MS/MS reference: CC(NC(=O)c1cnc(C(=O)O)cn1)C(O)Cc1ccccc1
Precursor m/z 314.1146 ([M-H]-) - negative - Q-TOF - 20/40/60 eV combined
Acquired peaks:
(79.0297 43)
(91.0553 21)
(98.0246 22)
(178.0625 303)
(190.0879 38)
(252.1146 65)
(270.1248 1000)
(314.1143 70)
